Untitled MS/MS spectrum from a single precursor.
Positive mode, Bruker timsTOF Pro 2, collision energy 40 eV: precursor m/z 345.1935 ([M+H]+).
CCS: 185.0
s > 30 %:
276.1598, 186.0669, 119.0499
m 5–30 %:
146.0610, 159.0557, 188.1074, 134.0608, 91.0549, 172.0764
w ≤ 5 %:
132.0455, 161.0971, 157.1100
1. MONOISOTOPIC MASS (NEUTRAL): 344.1848
2. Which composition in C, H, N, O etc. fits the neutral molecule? C18H24N4O3
3. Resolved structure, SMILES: COCC1CN(C(=O)c2ccccc2Cn2cncn2)CC(C)(C)O1
